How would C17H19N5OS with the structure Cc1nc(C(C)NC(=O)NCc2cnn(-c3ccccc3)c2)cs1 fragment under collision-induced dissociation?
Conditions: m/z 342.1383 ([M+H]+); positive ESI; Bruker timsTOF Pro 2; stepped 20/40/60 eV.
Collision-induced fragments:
77.0395 5 C6H5+
85.0117 12
126.0380 100 C6H8NS+
128.0506 7 C9H6N+
130.0658 7
143.0646 15 C6H11N2S+
157.0769 75 C10H9N2+
169.0440 4 C7H9N2OS+
